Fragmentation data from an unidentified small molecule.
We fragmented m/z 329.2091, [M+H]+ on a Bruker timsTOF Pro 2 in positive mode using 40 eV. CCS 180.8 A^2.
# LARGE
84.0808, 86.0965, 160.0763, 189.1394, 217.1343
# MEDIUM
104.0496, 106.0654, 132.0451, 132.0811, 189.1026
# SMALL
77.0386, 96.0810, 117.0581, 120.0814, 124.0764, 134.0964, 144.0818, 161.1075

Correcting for [M+H]+, the parent compound comes out at 329.2091 - 1.0073 = 328.2018 Da.
My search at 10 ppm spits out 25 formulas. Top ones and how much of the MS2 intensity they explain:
C14H25FN6O2 -1.5 ppm, 68%
C17H24N6O +2.0 ppm, 100%
C15H29N4O2P -3.0 ppm, 68%
Top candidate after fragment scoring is C17H24N6O at +2.0 ppm with RDBE 9.
MS2 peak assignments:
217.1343 C13H17N2O+, loss of C4H8N4
189.1394 C12H17N2+, loss of C5H8N4O
160.0763 C10H10NO+, loss of C7H15N5
86.0965 C5H12N+, loss of C12H13N5O
84.0808 C5H10N+, loss of C12H15N5O
Fragment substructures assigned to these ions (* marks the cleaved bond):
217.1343 *CN(CC)C1CCN(c2ccccc2)C1=O
160.0763 *C1CCN(c2ccccc2)C1=O
Compound: CCCn1nnnc1CN(CC)C1CCN(c2ccccc2)C1=O; Formula: C17H24N6O
